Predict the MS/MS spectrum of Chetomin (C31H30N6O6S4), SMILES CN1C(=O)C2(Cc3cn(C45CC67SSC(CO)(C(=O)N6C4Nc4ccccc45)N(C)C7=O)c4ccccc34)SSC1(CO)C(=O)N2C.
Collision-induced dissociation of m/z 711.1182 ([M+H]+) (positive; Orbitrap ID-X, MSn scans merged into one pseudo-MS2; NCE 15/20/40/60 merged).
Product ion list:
• 72.0441: 28 = C3H6NO+
• 96.0442: 18
• 130.0652: 19 = C9H8N+
• 154.0736: 39 = C7H10N2O2+
• 183.0765: 92 = C8H11N2O3+
• 228.1133: 19
• 282.1243: 20 = C16H16N3O2+
• 283.0604: 29
• 284.1032: 57
• 298.1189: 75
• 300.1345: 47
• 313.0711: 28
• 348.0471: 100 = C15H14N3O3S2+
• 355.1729: 55
• 364.0778: 17
• 433.1134: 42
